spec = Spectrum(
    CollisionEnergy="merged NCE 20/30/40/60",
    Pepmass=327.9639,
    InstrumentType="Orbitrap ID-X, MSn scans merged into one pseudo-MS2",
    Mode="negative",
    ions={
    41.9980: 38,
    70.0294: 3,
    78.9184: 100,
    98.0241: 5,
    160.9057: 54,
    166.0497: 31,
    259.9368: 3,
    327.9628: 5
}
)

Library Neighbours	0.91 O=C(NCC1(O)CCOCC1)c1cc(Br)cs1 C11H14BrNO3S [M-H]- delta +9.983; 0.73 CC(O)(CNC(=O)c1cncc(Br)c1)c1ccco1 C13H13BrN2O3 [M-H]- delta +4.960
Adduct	[M-H]-
Formula	C12H12BrNO3S
Fragments	160.9057 C4H2BrS-; 78.9184 Br-; 41.9980 CNO-
Smiles	CC(O)(CNC(=O)c1cc(Br)cs1)c1ccco1
